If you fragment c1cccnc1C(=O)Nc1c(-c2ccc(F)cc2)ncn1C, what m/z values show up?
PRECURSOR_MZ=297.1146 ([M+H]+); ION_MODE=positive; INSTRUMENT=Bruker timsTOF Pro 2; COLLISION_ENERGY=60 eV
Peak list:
strong (>30%): 80.051 122.041 135.049 148.044 149.060 150.036 176.039 218.073 [C11H9FN3O+]
